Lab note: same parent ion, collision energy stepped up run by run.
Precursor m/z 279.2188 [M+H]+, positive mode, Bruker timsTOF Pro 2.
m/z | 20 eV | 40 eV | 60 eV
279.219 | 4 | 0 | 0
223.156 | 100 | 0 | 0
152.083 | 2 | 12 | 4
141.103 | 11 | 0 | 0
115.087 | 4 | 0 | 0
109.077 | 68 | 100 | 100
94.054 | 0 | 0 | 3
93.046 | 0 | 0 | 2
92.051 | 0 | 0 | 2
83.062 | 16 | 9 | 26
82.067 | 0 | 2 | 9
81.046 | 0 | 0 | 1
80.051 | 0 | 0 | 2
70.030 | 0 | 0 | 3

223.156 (C11H19N4O+) is most intense at low collision energy but is overtaken by 109.077 (C6H9N2+) at high collision energy.
1. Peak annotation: 223.156 C11H19N4O+, 152.083 C7H10N3O+, 141.103 C7H13N2O+, 109.077 C6H9N2+, 83.062 C4H7N2+
2. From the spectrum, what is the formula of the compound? C15H26N4O
3. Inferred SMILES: C=CC(C)NC(=O)NC(C)c1cn(C(C)(C)C)nc1C
